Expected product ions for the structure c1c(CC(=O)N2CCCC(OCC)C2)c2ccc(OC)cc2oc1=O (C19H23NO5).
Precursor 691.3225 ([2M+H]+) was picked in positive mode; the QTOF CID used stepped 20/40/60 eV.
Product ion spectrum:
84.081,11 / 128.071,3 / 156.102,2 / 217.050,4 / 229.050,3 / 258.077,3 / 300.123,22 / 346.165,100
CCS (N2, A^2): 252.7
